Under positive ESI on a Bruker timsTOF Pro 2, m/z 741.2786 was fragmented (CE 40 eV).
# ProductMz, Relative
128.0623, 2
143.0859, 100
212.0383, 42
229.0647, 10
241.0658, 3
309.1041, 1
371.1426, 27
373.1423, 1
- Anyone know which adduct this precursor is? [2M+H]+
- Candidate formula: C20H22N2O3S
- Annotated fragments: 371.1426 C20H23N2O3S+; 212.0383 C9H10NO3S+; 143.0859 C11H11+
- Elucidated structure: CN(C)S(=O)(=O)c1cccc(C(=O)NC2C3CCc4ccccc4C32)c1
